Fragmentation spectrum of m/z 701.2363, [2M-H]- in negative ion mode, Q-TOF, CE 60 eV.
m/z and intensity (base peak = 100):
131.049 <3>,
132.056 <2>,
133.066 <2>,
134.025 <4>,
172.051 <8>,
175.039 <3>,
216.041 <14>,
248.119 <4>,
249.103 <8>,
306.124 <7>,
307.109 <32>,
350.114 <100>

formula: C19H17N3O4
fragments: 350.114 C19H16N3O4-, 216.041 C10H6N3O3-, 172.051 C9H6N3O-
smiles: O=C(COc1ccc2c(c1)CCC2)Nc1cccc(-c2noc(=O)[nH]2)c1
name: 2-(2,3-dihydro-1H-inden-5-yloxy)-N-[3-(5-oxo-4,5-dihydro-1,2,4-oxadiazol-3-yl)phenyl]acetamide
